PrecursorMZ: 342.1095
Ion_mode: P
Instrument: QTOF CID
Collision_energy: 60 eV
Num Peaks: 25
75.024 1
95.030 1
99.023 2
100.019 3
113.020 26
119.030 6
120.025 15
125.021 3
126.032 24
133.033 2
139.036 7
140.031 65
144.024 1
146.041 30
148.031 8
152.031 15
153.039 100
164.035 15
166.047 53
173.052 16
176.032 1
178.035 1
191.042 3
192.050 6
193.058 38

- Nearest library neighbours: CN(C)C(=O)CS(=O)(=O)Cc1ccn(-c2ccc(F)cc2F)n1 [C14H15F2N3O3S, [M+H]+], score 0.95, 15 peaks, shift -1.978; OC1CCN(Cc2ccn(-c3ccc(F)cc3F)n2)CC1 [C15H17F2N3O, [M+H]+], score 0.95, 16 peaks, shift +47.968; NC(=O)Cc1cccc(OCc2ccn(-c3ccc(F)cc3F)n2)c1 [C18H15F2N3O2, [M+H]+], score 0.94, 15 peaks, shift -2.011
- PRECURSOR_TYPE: [M+H]+
- Identify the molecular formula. C15H17F2N3O2S
- What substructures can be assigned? sulfone, tertiary amine, benzene ring, pyrazole, aryl fluoride
- Canonical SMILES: CC1CN(Cc2ccn(-c3ccc(F)cc3F)n2)CCS1(=O)=O
